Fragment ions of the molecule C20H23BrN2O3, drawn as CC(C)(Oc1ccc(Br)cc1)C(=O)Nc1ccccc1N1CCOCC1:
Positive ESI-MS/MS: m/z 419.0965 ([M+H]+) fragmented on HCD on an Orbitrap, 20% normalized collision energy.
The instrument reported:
SHORT, ≤ 5 %	159.092 [C10H11N2+], 178.110 [C10H14N2O+], 189.102 [C11H13N2O+], 212.991 [C9H10BrO+], 229.134 [C14H17N2O+]
MEDIUM, 5–30 %	177.102 [C10H13N2O+], 179.118 [C10H15N2O+], 205.134 [C12H17N2O+], 230.142 [C14H18N2O+]
TALL, > 30 %	219.149 [C13H19N2O+], 247.144 [C14H19N2O2+], 248.152 [C14H20N2O2+], 419.097 [C20H24BrN2O3+]
